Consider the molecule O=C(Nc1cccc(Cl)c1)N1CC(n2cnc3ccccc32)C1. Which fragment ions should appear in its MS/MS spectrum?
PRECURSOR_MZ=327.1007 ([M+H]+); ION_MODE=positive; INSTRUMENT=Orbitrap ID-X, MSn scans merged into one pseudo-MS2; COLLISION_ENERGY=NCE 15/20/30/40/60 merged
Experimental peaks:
56.049:313[C3H6N+] 65.038:146 92.049:89[C6H6N+] 119.060:429[C7H7N2+] 145.076:38[C9H9N2+] 174.102:35[C10H12N3+] 327.100:999[C17H16ClN4O+]
